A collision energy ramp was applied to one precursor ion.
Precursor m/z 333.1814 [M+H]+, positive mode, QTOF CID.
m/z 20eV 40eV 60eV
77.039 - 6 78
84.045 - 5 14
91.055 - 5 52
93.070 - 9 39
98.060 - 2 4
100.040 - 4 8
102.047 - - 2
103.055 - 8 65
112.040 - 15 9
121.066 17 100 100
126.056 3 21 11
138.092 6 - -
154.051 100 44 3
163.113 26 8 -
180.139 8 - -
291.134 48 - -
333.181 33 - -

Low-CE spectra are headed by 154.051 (C7H8NO3+); high-CE spectra are headed by 121.066 (C8H9O+).
Formula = C18H24N2O4
Smiles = CC(C)Oc1ccc(CCNC(=O)CCN2C(=O)CCC2=O)cc1
